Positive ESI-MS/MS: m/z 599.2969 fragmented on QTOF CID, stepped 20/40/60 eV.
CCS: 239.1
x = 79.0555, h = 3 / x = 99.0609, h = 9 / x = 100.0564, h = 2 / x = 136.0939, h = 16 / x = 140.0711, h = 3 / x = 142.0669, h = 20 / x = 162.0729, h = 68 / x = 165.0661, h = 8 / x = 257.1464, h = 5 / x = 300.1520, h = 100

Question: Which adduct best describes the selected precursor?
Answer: [2M+H]+
Question: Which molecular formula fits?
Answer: C14H19F2N3O2
Question: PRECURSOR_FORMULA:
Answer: C28H39F4N6O4+
Question: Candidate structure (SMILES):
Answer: Cc1noc(C2CC2)c1NC(=O)N1CCCC(F)(F)CC1
